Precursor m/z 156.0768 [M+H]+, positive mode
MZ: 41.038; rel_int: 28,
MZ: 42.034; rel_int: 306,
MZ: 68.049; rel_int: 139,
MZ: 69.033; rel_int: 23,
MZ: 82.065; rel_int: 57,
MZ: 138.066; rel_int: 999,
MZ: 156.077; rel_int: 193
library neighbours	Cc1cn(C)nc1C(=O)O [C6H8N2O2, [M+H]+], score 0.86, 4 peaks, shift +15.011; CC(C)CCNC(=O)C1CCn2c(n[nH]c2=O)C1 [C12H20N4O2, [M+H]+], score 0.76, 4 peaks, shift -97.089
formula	C6H9N3O2
precursor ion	C6H10N3O2+
fragments	138.066 C6H8N3O+
neutral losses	H2O (water) to 138.066
rdbe	4
smiles	Cn1cc(CCC(=O)O)nn1
instrument	Orbitrap ID-X
collision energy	NCE 15/20/60 merged
